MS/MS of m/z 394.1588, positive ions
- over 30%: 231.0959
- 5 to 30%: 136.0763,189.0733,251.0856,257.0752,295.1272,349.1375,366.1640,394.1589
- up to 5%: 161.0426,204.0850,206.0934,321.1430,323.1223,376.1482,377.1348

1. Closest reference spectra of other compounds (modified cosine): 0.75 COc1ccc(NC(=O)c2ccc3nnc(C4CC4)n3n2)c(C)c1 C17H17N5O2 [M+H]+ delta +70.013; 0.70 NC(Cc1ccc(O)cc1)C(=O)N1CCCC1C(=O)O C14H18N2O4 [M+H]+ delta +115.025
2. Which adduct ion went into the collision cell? [M+H]+
3. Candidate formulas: C22H23N3O2S (+1.1 ppm), C17H24ClN7S (+3.3 ppm), C15H23F3N5O2P (-6.7 ppm); 120 CHNOPSFCl formulas within 10 ppm
4. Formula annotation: C22H23N3O2S
5. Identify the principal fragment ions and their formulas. 295.1272 C18H19N2S+; 231.0959 C13H15N2S+; 136.0763 C8H10NO+
6. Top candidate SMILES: C12(C(=O)Nc3nc(-c4ccc5c(c4)CCC5)c(C)s3)CC3CC(C(=O)N1)C2C3
7. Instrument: Bruker timsTOF Pro 2
8. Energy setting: 40 eV
9. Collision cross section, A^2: 206.5
